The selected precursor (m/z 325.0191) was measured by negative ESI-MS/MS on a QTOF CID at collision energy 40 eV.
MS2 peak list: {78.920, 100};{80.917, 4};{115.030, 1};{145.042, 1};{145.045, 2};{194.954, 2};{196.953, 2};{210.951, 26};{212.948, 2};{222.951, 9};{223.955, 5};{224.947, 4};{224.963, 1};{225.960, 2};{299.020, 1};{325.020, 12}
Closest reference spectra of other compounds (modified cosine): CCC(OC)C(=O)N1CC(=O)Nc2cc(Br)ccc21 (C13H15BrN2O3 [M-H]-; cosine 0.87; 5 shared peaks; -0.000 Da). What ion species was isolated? [M-H]-. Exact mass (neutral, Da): 326.0266. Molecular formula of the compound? C13H15BrN2O3. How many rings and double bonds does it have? 7. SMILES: CCC(OC)C(=O)N1CC(=O)Nc2ccc(Br)cc21.
